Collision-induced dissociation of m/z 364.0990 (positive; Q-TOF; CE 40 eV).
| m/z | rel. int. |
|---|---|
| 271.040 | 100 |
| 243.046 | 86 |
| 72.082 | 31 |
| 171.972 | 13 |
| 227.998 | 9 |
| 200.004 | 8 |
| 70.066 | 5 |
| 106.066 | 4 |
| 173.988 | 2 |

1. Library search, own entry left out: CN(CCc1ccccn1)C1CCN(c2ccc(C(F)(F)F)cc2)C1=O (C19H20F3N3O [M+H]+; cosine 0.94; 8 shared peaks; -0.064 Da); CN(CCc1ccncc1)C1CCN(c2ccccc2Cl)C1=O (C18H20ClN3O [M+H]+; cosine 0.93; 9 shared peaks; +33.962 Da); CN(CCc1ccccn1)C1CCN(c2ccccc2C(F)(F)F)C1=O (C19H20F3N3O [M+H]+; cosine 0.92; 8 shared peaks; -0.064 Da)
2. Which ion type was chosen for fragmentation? [M+H]+
3. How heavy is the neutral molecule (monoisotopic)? 363.0905
4. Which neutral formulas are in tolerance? C9H17F4N7S2 (-1.6 ppm), C18H19Cl2N3O (+3.3 ppm), C11H20F2NO8P (+6.2 ppm), C12H18ClN5O6 (-7.8 ppm); 109 CHNOPSFCl formulas within 10 ppm
5. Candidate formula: C18H19Cl2N3O
6. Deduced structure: CN(CCc1ccccn1)C1CCN(c2ccc(Cl)cc2Cl)C1=O
